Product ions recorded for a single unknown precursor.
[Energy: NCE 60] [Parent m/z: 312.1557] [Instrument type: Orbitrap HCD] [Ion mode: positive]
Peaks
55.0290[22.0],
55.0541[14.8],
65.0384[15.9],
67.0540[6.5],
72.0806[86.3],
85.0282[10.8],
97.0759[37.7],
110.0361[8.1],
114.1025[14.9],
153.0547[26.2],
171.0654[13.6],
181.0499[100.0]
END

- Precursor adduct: [M+H]+
- Elemental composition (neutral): C14H21N3O5
- SMILES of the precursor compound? NC(N)=NCCCCOC(=O)c1cc(OC)c(O)c(OC)c1
- Which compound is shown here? Leonurine
- Source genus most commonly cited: Leonurus
